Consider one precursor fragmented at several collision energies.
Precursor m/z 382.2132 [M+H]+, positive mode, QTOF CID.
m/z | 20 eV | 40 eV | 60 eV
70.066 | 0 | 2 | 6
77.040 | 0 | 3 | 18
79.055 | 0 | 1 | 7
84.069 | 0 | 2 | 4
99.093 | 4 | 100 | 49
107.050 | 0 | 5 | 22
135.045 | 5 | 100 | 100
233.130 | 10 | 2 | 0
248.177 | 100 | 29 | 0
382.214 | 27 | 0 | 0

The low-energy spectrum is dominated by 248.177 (C14H22N3O+), the high-energy spectrum by 135.045 (C8H7O2+).
Fragment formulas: 248.177 C14H22N3O+, 135.045 C8H7O2+, 107.050 C7H7O+, 99.093 C5H11N2+, 77.040 C6H5+. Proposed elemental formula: C22H27N3O3. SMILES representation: Cc1ccc(C(=O)N2CCN(CC(=O)Nc3cccc(C)c3C)CC2)c(O)c1.
